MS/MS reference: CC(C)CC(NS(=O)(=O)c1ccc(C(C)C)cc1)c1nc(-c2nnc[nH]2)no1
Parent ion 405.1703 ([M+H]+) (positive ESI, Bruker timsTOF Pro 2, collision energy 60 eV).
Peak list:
strong (>30%): 91.055
medium (5-30%): 103.056 117.070 119.086 138.041 147.092
weak (<5%): 77.040 115.054
CCS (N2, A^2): 211.0
